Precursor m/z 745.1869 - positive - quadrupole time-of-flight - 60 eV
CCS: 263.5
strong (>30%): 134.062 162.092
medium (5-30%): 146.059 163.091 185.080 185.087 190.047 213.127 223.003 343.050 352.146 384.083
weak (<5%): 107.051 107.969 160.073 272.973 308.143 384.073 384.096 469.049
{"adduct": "[2M+Na]+", "neutral_mass": "361.0984", "formula": "C18H19NO5S", "groups": "ester; methoxy; aniline nitrogen; sulfonamide; benzene ring", "smiles": "C=CCN(c1ccc(OC)cc1)S(=O)(=O)c1cccc(C(=O)OC)c1"}
